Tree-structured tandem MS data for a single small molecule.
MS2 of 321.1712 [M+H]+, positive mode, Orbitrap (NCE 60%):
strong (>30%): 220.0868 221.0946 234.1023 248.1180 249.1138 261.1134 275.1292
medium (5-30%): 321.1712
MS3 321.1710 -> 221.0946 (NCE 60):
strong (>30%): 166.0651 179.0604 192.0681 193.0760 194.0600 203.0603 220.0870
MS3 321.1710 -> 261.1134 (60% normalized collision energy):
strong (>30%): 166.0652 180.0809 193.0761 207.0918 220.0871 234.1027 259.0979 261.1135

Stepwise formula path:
C19H21N4O+ -(C5H10NO)-> C14H11N3+
C19H21N4O+ -(C3H8O)-> C16H13N4+
FORMULA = C19H20N4O
SMILES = CNc1ccc(-c2nc(N3CCOCC3)cc3ccccc23)cn1
NAME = N-methyl-5-[3-(morpholin-4-yl)isoquinolin-1-yl]pyridin-2-amine
